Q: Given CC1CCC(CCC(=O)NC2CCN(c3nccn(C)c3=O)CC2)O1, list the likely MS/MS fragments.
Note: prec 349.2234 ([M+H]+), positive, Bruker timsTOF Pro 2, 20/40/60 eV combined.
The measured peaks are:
Mz 67.054 Int 3, Mz 79.054 Int 5, Mz 81.070 Int 19, Mz 83.060 Int 3, Mz 85.028 Int 3, Mz 95.086 Int 16, Mz 111.056 Int 9, Mz 123.081 Int 12, Mz 126.066 Int 3, Mz 138.067 Int 59, Mz 141.092 Int 10, Mz 164.082 Int 13, Mz 190.098 Int 2, Mz 192.114 Int 44, Mz 209.140 Int 11, Mz 349.224 Int 100
